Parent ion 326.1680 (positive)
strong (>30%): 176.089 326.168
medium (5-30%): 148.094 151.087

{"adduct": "[M+H]+", "formula": "C16H21F2N3O2", "fragments": "176.089 C8H12F2NO+; 148.094 C7H12F2N+", "smiles": "CC1CN(C(=O)C2CCN(CC(F)F)CC2)c2cccnc2O1", "instrument": "Bruker timsTOF Pro 2", "collision_energy": "20 eV", "ccs": "173.8"}
